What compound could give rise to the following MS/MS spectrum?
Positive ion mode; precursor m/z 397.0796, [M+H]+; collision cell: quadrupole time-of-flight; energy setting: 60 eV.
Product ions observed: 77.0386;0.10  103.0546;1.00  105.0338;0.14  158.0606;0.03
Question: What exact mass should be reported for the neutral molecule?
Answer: 396.0715
Question: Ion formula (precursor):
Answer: C19H17N4O2S2+
Question: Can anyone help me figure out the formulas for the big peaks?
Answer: 105.0338 C7H5O+, 77.0386 C6H5+
Question: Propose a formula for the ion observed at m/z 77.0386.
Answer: C6H5+
Question: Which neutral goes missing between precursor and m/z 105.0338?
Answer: C12H12N4OS2
Question: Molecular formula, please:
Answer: C19H16N4O2S2
Question: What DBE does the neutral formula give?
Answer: 14
Question: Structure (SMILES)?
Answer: COc1ccccc1Nc1nnc(SCc2ncc(-c3ccccc3)o2)s1
Question: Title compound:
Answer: N-(2-methoxyphenyl)-5-{[(5-phenyl-1,3-oxazol-2-yl)methyl]sulfanyl}-1,3,4-thiadiazol-2-amine
